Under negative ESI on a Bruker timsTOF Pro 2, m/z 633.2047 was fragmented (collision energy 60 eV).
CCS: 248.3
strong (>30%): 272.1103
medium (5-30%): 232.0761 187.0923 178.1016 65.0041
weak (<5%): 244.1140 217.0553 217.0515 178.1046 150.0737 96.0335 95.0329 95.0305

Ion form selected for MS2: [2M-H]-. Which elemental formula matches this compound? C17H16FNO4. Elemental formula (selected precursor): C34H31F2N2O8-. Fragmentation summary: 244.1140 C15H15FNO-; 232.0761 C16H10NO-. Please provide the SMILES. O=C(c1cc(C(=O)O)co1)N(C)C(c1ccc(F)cc1)C1CC1.
